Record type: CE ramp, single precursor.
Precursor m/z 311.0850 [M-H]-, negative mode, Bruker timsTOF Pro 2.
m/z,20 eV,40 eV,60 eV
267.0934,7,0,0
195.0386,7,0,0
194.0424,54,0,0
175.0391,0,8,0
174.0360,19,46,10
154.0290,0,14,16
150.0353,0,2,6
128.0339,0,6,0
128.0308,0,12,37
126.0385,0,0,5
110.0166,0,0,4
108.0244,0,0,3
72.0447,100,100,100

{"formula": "C14H14F2N2O4", "smiles": "C(=O)(NC1CC(=O)N(c2c(F)cccc2F)C1)C(C)C(=O)O"}
